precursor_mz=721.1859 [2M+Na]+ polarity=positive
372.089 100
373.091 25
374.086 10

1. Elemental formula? C17H19NO5S
2. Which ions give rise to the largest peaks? 372.089 C17H19NNaO5S+
3. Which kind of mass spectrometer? Bruker timsTOF Pro 2
4. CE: stepped 20/40/60 eV
5. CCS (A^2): 255.1
